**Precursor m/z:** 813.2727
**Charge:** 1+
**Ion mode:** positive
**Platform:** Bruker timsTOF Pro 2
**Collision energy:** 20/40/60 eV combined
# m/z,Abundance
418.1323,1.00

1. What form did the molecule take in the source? [2M+Na]+
2. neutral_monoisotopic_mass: 395.1416
3. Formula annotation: C20H21N5O2S
4. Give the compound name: N-(5-acetamido-2-methylphenyl)-1-{thieno[2,3-d]pyrimidin-4-yl}pyrrolidine-2-carboxamide
5. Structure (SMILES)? CC(=O)Nc1ccc(C)c(NC(=O)C2CCCN2c2ncnc3sccc23)c1
